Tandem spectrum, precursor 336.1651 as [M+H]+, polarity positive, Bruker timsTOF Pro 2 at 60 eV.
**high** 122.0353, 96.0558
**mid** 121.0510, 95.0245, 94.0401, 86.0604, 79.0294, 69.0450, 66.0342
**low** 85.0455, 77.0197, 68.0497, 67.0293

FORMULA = C13H20F3N5O2
GROUPS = amide; urea; pyrazole; trifluoromethyl
SMILES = CCC(C)(NC(=O)Nc1ccn(CC(=O)N(C)C)n1)C(F)(F)F
NAME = N,N-dimethyl-2-(3-{[(1,1,1-trifluoro-2-methylbutan-2-yl)carbamoyl]amino}-1H-pyrazol-1-yl)acetamide
